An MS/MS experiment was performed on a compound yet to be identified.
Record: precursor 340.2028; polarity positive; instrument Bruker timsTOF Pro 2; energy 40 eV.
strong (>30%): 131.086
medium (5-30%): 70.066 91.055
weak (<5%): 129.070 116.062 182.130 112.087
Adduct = [M+H]+
Neutral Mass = 339.1947
Precursor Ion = C20H26N3O2+
Fragments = 131.086 C10H11+; 91.055 C7H7+; 70.066 C4H8N+
Diagnostic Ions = 91.055 = benzyl/tropylium; 70.066 = pyrrolinium (proline/pyrrolidine immonium)
Formula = C20H25N3O2
Rdbe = 10
Groups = amide; benzene ring; pyrrolidine
Smiles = CC(C)c1nc(C2CCCN2C(=O)C2CCCc3ccccc32)no1
